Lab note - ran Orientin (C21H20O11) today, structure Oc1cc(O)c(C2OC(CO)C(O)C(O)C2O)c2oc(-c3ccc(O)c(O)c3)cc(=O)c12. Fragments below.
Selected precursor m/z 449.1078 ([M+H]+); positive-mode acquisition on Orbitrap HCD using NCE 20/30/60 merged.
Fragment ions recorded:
137.0232: 12% / 259.0601: 3% /
272.0682: 6% / 299.0551: 60% /
300.0629: 45% / 311.0552: 11% /
313.0708: 20% / 324.0629: 4% /
325.0709: 5% / 329.0656: 65% /
339.0863: 13% / 341.0651: 3% /
353.0654: 18% / 359.0760: 9% /
367.0809: 8% / 383.0761: 18% /
395.0761: 13% / 413.0870: 39% /
431.0974: 35% / 449.1077: 100%
